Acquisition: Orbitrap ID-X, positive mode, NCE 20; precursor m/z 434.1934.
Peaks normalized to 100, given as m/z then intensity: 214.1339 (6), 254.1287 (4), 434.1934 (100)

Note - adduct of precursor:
[M+H]+
Which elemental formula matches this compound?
C22H23N7O3
Fragment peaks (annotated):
254.1287 C15H16N3O+; 214.1339 C13H16N3+
What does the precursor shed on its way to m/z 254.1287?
C7H8N4O2
SMILES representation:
Cn1c(=O)c2c(ncn2CC(=O)Nc2ccccc2-c2cn3c(n2)CCCC3)n(C)c1=O
